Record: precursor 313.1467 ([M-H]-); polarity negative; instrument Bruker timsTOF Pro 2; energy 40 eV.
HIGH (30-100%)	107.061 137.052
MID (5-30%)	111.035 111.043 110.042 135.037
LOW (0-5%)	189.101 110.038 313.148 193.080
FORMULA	C17H19FN4O
SMILES	Cc1ccc(NC(=O)C2CCCN(c3ccc(F)cn3)C2)nc1
NAME	1-(5-fluoropyridin-2-yl)-N-(5-methylpyridin-2-yl)piperidine-3-carboxamide
